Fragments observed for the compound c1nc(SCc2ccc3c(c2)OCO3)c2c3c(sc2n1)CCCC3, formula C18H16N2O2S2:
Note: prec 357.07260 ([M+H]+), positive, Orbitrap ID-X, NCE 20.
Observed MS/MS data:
(85.03917 10.2); (117.06540 10.2); (135.04356 100.0) "C8H7O2+"; (357.07238 31.3) "C18H17N2O2S2+"
